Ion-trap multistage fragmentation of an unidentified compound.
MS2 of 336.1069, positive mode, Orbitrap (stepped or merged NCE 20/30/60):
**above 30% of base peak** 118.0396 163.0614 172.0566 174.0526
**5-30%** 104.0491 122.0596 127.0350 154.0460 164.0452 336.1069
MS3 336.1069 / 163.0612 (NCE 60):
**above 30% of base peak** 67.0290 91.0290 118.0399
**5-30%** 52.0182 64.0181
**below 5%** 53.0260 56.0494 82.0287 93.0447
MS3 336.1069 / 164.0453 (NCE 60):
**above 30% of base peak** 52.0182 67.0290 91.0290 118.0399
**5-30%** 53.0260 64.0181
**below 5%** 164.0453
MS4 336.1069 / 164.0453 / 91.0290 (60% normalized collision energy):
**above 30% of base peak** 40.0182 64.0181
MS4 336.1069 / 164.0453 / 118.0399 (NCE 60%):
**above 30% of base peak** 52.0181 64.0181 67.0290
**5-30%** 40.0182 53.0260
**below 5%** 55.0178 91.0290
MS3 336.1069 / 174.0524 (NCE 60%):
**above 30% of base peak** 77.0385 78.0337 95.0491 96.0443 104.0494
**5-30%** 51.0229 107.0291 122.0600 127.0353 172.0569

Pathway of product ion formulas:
C15H13F3N5O+, minus C8H6F3N gives C7H7N4O+
C15H13F3N5O+, minus C7H6N4O gives C8H7F3N+
Adduct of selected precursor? [M+H]+. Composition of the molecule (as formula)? C15H12F3N5O. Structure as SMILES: n1cc(C(C)NC(=O)c2ccnc3ccnn23)ccc1C(F)(F)F.
